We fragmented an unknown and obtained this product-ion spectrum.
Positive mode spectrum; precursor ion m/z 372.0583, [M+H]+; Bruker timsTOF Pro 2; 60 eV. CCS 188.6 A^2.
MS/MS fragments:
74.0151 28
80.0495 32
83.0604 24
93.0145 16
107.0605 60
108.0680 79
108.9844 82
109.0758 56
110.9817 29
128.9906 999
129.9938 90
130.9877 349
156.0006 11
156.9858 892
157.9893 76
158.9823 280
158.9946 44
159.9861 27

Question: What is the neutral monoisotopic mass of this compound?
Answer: 371.0507
Question: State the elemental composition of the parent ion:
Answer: C15H16ClFN3O3S+
Question: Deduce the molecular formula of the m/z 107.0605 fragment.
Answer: C6H7N2+
Question: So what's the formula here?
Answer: C15H15ClFN3O3S
Question: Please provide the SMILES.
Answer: Cn1cc(C2CS(=O)(=O)CCN2C(=O)c2ccc(F)c(Cl)c2)cn1
